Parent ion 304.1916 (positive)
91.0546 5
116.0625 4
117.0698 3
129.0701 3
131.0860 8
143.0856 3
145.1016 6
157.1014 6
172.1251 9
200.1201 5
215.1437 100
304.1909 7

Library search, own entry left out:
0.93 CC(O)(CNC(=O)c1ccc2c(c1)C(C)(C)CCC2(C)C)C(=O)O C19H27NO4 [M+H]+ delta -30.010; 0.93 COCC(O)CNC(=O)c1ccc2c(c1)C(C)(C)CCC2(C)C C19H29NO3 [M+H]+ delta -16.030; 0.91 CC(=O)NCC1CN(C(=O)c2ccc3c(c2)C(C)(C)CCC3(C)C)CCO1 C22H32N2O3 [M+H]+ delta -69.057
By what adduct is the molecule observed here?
[M+H]+
Candidate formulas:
C11H25N7OS (+0.6 ppm), C15H26FNO4 (-0.9 ppm), C18H25NO3 (+2.9 ppm); 12 CHNOPSFCl formulas within 10 ppm
Chemical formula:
C18H25NO3
Main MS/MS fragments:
215.1437 C15H19O+, 172.1251 C13H16+, 157.1014 C12H13+, 145.1016 C11H13+, 131.0860 C10H11+
Report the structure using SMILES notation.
CC1(C)CCC(C)(C)c2cc(C(=O)NCCC(=O)O)ccc21
What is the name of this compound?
3-[(5,5,8,8-tetramethyl-5,6,7,8-tetrahydronaphthalen-2-yl)formamido]propanoic acid
MS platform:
Bruker timsTOF Pro 2
Collision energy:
20/40/60 eV combined
Collision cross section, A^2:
181.4
